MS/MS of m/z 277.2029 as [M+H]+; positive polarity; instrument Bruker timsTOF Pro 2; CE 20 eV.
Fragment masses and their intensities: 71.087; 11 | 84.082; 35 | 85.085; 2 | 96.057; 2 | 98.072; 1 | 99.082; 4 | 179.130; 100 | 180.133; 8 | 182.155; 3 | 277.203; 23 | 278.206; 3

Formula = C15H24N4O
Smiles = CCC(CC)C(=O)N1CCC(Nc2cnccn2)CC1
